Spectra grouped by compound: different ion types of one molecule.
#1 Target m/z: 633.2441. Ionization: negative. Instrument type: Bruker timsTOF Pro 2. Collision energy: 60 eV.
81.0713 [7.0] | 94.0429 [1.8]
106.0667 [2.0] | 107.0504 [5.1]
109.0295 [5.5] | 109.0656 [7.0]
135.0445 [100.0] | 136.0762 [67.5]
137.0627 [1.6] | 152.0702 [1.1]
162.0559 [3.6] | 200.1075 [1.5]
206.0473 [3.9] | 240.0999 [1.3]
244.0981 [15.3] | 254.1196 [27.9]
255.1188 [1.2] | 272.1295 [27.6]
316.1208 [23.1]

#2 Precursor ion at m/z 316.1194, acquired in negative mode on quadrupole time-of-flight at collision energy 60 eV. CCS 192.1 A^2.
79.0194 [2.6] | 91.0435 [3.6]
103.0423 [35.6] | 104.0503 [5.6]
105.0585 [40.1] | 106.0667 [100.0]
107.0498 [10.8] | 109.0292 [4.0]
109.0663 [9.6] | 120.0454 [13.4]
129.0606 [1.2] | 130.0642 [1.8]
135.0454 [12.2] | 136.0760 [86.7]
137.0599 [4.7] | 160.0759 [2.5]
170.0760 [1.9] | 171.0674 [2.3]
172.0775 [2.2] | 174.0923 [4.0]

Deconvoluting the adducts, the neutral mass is 317.1257 from 633.2441 as [2M-H]-, 317.1267 from 316.1194 as [M-H]-.
Question: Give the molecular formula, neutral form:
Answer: C17H19NO5
Question: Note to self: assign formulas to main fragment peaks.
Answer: from the [2M-H]- precursor, 316.1208 C17H18NO5-; 272.1295 C16H18NO3-; 254.1196 C16H16NO2-; 136.0762 C8H10NO-; 135.0445 C8H7O2-
Question: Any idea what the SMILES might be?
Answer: CCc1oc(C(=O)Nc2cc(COC)cc(C(=O)O)c2)cc1C
